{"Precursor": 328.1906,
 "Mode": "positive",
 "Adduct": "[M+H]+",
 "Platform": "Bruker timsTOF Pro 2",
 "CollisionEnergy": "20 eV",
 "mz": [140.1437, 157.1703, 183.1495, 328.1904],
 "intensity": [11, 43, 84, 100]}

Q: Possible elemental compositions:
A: C12H27ClFN5O2 (-1.2 ppm), C15H26ClN5O (+2.2 ppm), C11H30N5O2PS (-7.5 ppm); 27 CHNOPSFCl formulas within 10 ppm
Q: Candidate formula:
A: C15H26ClN5O
Q: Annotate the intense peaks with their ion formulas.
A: 183.1495 C10H19N2O+, 157.1703 C9H21N2+, 140.1437 C9H18N+
Q: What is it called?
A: 3-[(4-chloro-1-methyl-1H-pyrazol-3-yl)methyl]-1-[(1,3,3-trimethylpiperidin-2-yl)methyl]urea
Q: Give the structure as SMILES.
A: CN1CCCC(C)(C)C1CNC(=O)NCc1nn(C)cc1Cl
